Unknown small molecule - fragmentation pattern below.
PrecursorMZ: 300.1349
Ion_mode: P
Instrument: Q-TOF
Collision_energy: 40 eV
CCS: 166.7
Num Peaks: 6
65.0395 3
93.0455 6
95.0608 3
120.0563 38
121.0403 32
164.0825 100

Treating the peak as [M+H]+ leaves a neutral of 300.1349 - 1.0073 = 299.1276 Da.
Got 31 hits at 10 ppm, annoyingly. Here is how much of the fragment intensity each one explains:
C9H17N9OS -0.2 ppm, 100%
C13H18FN3O4 -1.7 ppm, 100%
C16H17N3O3 +2.1 ppm, 100%
Coverage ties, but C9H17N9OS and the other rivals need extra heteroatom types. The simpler C16H17N3O3 is right (+2.1 ppm; RDBE 10).
Fragment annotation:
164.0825 C8H10N3O+, loss of C8H8O2
121.0403 C6H5N2O+, loss of C10H13NO2
120.0563 C6H6N3+, loss of C10H12O3
93.0455 C5H5N2+, loss of C11H13NO3
Substructures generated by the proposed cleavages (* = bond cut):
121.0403 *C(=O)c1ccc(C)nn1
93.0455 *c1ccc(C)nn1
With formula C16H17N3O3, the structure that explains the spectrum is COc1ccc2c(c1)OCCN(C(=O)c1ccc(C)nn1)C2.
